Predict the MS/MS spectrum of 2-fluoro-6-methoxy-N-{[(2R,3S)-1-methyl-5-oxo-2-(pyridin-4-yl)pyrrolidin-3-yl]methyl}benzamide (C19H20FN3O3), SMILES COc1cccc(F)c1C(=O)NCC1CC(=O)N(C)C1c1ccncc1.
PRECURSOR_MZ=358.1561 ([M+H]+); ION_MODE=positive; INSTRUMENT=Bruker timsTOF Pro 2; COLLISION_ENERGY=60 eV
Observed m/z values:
80.0506:218;95.0302:112 = C6H4F+;97.0457:85 = C6H6F+;105.0459:139;110.0172:412;130.0661:233;138.0120:436;153.0356:1000 = C8H6FO2+
